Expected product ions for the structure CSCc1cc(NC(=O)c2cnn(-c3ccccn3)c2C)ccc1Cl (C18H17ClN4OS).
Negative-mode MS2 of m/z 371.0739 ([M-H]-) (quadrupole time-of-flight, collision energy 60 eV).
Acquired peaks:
m/z, rel. int.
93.045, 100
117.046, 10
139.019, 9
140.026, 6
158.072, 7
CCS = 203.8
